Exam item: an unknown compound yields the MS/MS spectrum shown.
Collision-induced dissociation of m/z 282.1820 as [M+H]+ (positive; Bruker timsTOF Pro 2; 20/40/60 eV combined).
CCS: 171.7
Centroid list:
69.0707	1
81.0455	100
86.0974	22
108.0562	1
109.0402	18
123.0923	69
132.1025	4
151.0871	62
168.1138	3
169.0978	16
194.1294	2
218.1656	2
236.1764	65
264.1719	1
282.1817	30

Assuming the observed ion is [M+H]+, M is 282.1820 - 1.0073 = 281.1747 Da.
Neutral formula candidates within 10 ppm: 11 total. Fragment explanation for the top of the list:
C14H23N3O3 +2.8 ppm, 100%
C12H20FN7 -6.0 ppm, 71%
C8H24N7O2P +6.5 ppm, 26%
C14H23F4N -6.9 ppm, 24%
m/z 132.1025 fits C6H14NO2+ from C14H23N3O3 but has no sub-formula in C12H20FN7.
Note: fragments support C14H23N3O3 best. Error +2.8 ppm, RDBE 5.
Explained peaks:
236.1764 C13H22N3O+, loss of formic acid (or H2O + CO) (CH2O2)
151.0871 C8H11N2O+, loss of C6H13NO2
132.1025 C6H14NO2+, loss of C8H10N2O
123.0923 C7H11N2+, loss of C7H13NO3
109.0402 C5H5N2O+, loss of C9H19NO2
86.0974 C5H12N+, loss of C9H12N2O3; leucine/isoleucine immonium
81.0455 C4H5N2+, loss of C10H19NO3
Substructures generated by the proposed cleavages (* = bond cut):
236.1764 *C(NC(=O)Cc1ccn(C(C)C)n1)C(C)CC
151.0871 *C(=O)Cc1ccn(C(C)C)n1
132.1025 *NC(C(=O)O)C(C)CC
123.0923 *Cc1ccn(C(C)C)n1
The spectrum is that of 3-methyl-2-{2-[1-(propan-2-yl)-1H-pyrazol-3-yl]acetamido}pentanoic acid, C14H23N3O3, SMILES CCC(C)C(NC(=O)Cc1ccn(C(C)C)n1)C(=O)O.
